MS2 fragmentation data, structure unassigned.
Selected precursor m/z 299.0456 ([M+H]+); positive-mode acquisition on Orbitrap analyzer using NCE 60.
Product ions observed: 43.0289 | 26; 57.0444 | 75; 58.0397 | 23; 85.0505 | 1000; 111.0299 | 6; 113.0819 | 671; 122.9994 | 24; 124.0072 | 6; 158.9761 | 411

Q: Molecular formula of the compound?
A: C12H12Cl2N4O
Q: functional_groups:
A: amide; benzene ring; aryl chloride
Q: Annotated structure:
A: CCn1cnnc1NC(=O)Cc1ccc(Cl)c(Cl)c1
